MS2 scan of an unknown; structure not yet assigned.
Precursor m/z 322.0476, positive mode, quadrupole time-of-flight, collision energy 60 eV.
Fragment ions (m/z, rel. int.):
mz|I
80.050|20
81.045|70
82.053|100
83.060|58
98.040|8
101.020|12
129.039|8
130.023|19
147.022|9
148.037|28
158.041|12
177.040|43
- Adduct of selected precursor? [M+H]+
- From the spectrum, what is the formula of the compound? C11H10F3N3O3S
- Compound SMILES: Cc1[nH]ncc1S(=O)(=O)Nc1cc(C(F)(F)F)ccc1O
- Name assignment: N-[2-hydroxy-5-(trifluoromethyl)phenyl]-5-methyl-1H-pyrazole-4-sulfonamide
